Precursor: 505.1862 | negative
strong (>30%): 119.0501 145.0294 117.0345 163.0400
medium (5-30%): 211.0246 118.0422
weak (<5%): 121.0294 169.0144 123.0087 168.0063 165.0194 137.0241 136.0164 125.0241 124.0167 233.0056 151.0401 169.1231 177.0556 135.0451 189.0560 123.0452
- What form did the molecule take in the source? [M-H]-
- Top-ranked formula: C29H30O8
- Exercise: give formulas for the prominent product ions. 163.0400 C9H7O3-; 145.0294 C9H5O2-; 121.0294 C7H5O2-; 119.0501 C8H7O-; 118.0422 C8H6O-; 117.0345 C8H5O-
- Rings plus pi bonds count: 15
- Class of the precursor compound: Furanoid lignans / Tetrahydrofuran lignans
- Which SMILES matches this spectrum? COc1cc(CC2COC(c3ccc(O)c(OC)c3)C2COC(=O)C=Cc2ccc(O)cc2)ccc1O
- Assigned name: Lariciresinol p-coumarate
- Instrument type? Orbitrap ID-X
- Collision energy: NCE 60
